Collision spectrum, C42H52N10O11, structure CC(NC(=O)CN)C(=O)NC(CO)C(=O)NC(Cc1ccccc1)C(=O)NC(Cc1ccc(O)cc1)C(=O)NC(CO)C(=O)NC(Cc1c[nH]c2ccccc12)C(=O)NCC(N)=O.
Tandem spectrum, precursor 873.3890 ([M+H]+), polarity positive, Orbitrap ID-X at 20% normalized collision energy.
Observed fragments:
526.2285 999
348.1666 648 C16H22N5O4+
261.1341 611 C13H17N4O2+
498.2357 522
613.2598 502
511.2283 501
781.3273 460 C35H45N10O11+
595.2491 443
799.3359 363
363.1666 346 C17H23N4O5+
508.2186 341 C26H30N5O6+
873.3888 334 C42H53N10O11+
274.1189 332
437.1814 315
600.2558 310
345.1548 288
